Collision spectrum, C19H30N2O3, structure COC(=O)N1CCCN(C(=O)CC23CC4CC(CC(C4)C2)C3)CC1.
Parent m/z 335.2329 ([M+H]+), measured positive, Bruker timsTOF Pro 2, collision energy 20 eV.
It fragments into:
{"ms2": [[127.087,4.9,"C6H11N2O+"],[135.117,13.2,"C10H15+"],[149.133,2.6,"C11H17+"],[159.113,91.2,"C7H15N2O2+"],[177.128,6.6,"C12H17O+"],[335.234,100.0,"C19H31N2O3+"]]}
Collision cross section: 180.5
